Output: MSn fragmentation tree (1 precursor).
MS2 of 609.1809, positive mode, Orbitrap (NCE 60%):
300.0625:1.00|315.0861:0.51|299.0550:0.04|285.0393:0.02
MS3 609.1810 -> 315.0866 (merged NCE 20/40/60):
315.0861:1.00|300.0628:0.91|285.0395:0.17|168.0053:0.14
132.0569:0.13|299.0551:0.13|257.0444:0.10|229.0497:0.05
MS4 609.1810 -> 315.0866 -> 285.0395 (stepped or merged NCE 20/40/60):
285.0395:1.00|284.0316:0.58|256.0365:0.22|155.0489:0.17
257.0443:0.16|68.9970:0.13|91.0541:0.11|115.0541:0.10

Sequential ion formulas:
C28H33O15+ -(C11H18O9)-> C17H15O6+ -(C2H6)-> C15H9O6+
Adduct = [M+H]+
Formula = C28H32O15
Class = Phenylpropanoids and polyketides > Isoflavonoids
Smiles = COc1ccc(-c2coc3cc(OC4OC(COC5OCC(O)C(O)C5O)C(O)C(O)C4O)c(OC)c(O)c3c2=O)cc1
Name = Kakkalide
Main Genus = Pueraria
